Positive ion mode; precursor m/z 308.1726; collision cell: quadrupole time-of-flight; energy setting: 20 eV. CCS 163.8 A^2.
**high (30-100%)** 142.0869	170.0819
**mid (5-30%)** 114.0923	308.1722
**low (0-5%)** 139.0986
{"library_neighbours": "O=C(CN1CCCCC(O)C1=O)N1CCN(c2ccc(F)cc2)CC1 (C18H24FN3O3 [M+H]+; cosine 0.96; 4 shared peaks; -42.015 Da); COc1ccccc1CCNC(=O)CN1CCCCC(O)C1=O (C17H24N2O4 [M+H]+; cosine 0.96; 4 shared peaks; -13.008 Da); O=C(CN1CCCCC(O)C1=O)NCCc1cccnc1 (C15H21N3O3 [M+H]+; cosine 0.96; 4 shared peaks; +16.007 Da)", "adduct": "[M+H]+", "neutral_mass": "307.1644", "formula": "C14H21N5O3", "fragments": "170.0819 C8H12NO3+, 142.0869 C7H12NO2+, 114.0923 C6H12NO+", "smiles": "C1c2nc(C)nn2CCN1C(=O)CN1CCCCC(O)C1=O"}
